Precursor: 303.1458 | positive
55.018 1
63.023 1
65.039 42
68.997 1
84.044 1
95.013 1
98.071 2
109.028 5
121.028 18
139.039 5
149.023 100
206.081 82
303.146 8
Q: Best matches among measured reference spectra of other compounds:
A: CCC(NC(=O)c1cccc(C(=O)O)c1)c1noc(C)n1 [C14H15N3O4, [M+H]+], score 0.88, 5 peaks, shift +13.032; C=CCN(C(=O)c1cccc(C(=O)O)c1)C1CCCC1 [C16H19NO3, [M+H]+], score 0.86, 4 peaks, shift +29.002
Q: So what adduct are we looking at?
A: [M+H]+
Q: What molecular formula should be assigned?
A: C15H18N4O3
Q: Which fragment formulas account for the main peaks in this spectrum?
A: 206.081 C11H12NO3+, 149.023 C8H5O3+, 121.028 C7H5O2+, 109.028 C6H5O2+, 65.039 C5H5+
Q: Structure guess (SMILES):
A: Cc1nc(C)n(C(C)CNC(=O)c2ccc3c(c2)OCO3)n1
Q: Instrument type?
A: Orbitrap ID-X, MSn scans merged into one pseudo-MS2
Q: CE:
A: stepped or merged NCE 15/20/40/60
